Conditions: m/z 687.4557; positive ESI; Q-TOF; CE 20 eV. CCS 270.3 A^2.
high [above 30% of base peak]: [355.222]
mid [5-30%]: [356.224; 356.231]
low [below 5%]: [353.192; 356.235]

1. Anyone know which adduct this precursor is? [2M+Na]+
2. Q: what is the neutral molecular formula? C17H28N6O
3. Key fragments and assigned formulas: 355.222 C17H28N6NaO+
4. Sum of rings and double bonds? 7
